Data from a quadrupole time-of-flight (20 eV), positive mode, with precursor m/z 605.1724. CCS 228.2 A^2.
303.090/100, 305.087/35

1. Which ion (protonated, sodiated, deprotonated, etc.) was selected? [2M+H]+
2. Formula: C16H15ClN2O2
3. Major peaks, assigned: 303.090 C16H16ClN2O2+
4. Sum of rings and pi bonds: 10
